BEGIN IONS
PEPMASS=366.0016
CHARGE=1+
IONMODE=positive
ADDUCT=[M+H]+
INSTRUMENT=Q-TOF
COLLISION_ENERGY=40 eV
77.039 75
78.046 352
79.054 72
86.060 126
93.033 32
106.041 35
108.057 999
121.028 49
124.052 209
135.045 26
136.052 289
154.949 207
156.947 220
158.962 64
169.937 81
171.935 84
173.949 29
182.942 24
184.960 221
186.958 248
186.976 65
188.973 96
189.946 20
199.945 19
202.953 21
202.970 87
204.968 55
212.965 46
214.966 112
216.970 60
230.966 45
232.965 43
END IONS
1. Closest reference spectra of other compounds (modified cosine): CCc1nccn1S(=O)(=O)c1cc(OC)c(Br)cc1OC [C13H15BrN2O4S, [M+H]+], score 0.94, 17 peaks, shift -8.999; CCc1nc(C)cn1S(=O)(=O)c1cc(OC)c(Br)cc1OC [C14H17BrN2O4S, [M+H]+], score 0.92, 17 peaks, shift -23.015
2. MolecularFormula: C12H16BrNO5S
3. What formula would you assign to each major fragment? 184.960 C7H6BrO+, 136.052 C8H8O2+, 108.057 C7H8O+
4. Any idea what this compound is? 4-(4-bromo-2,5-dimethoxybenzenesulfonyl)morpholine
5. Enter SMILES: COc1cc(S(=O)(=O)N2CCOCC2)c(OC)cc1Br
